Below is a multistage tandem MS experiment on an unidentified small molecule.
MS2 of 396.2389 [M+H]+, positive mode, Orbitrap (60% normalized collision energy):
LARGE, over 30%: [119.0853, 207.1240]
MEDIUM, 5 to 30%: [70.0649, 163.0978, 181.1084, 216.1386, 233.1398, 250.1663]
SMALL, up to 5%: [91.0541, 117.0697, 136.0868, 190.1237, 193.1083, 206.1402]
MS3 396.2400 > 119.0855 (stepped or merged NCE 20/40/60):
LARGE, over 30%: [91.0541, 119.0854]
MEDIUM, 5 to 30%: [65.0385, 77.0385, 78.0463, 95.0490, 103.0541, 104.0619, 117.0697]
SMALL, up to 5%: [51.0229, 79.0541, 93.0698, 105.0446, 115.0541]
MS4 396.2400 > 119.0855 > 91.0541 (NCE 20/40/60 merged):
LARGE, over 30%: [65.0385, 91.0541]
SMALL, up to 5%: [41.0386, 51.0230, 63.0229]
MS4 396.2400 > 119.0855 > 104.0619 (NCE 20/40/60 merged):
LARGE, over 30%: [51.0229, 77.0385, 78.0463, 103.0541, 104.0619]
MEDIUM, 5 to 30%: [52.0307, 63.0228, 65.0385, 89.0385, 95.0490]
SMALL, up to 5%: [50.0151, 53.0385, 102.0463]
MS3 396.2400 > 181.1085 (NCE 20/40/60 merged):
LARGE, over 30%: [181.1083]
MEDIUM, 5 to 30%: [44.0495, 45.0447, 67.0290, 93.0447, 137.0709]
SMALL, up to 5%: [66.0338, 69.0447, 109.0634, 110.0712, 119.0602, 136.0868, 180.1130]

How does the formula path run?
C22H30N5O2+ -(C13H19N5O2)-> C9H11+ -(C2H4)-> C7H7+
C22H30N5O2+ -(C13H19N5O2)-> C9H11+ -(CH3)-> C8H8+
C22H30N5O2+ -(C14H17NO)-> C8H13N4O+
Q: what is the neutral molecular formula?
C22H29N5O2
Molecular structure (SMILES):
N1(c2cc(N3CCOCC3)ncn2)CCN(C(=O)Cc2cccc(CC)c2)CC1
Common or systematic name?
2-(3-ethylphenyl)-1-{4-[6-(morpholin-4-yl)pyrimidin-4-yl]piperazin-1-yl}ethan-1-one
